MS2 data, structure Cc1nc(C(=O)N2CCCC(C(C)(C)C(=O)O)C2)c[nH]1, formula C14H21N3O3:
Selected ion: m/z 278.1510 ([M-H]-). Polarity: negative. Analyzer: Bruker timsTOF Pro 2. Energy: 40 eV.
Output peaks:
#m/z, интенсивность
170.1190, 1.000
81.0464, 0.223
234.1600, 0.079
278.1529, 0.029
CCS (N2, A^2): 164.6
